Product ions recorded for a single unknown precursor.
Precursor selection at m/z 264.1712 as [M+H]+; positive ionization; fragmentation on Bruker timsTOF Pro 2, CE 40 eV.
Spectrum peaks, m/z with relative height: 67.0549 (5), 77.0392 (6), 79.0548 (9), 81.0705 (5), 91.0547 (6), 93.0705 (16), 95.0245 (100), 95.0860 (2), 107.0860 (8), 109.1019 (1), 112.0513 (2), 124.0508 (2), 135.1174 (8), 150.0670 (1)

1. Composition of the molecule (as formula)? C14H21N3O2
2. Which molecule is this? N-({1-oxaspiro[4.5]decan-2-yl}methyl)-1H-pyrazole-3-carboxamide
3. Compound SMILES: O=C(NCC1CCC2(CCCCC2)O1)c1cc[nH]n1
